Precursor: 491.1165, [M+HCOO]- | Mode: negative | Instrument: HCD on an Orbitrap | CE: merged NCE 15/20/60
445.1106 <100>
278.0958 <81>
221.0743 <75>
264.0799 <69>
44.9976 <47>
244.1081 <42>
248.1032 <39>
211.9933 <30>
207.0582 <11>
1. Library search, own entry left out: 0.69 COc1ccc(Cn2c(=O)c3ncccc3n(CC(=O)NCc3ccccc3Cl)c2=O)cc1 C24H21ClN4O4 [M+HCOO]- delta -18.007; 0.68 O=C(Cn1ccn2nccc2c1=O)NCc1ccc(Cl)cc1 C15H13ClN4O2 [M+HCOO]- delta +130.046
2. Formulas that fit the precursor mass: C21H23ClN4O3S (+0.8 ppm), C11H23F4N4O8P (-1.5 ppm), C19H19F5N4OS (-3.8 ppm); 162 CHNOPSFCl formulas within 5 ppm
3. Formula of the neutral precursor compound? C21H23ClN4O3S
4. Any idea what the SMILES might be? CCCc1cnc2c(c1SCC(=O)NCc1ccccc1Cl)c(=O)n(C)c(=O)n2C
